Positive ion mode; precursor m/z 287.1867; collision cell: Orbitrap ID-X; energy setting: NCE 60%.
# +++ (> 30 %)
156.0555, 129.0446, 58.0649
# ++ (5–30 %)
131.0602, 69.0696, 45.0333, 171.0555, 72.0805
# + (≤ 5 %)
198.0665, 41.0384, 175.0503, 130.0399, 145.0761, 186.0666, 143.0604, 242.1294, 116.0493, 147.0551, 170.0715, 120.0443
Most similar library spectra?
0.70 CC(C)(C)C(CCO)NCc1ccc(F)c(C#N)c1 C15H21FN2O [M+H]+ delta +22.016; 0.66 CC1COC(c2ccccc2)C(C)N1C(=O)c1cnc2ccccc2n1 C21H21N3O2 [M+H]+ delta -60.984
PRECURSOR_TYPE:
[M+H]+
Formula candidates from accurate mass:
C16H22N4O (+0.2 ppm), C16H30S2 (+1.9 ppm), C13H23FN4O2 (-3.8 ppm), C15H26O5 (+4.9 ppm); 6 CHNOPSFCl formulas within 5 ppm
Formula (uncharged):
C16H22N4O
What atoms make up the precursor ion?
C16H23N4O+
Major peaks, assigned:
156.0555 C9H6N3+; 129.0446 C8H5N2+; 58.0649 C3H8N+
What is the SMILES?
CC(C)C(CN(C)C)NC(=O)c1nncc2ccccc12
